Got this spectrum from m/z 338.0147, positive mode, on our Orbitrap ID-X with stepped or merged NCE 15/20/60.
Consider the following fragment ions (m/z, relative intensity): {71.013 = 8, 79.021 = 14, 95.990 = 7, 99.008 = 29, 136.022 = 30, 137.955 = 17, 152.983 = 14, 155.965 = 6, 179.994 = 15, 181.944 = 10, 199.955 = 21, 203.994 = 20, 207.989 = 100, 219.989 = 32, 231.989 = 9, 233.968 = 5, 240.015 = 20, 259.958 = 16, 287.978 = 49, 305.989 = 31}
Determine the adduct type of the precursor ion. [M+H]+. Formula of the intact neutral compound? C14H11NO5S2. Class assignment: Bi- and oligothiophenes. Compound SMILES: COC(=O)c1sc(-c2cccs2)cc1NC(=O)C=CC(=O)O.
